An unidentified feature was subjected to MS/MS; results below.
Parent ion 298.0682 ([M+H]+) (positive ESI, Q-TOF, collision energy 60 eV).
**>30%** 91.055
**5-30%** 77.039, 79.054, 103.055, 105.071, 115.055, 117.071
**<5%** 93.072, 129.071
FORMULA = C12H15N3O2S2
SMILES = CC(C)Cc1ccc(S(=O)(=O)Nc2nncs2)cc1
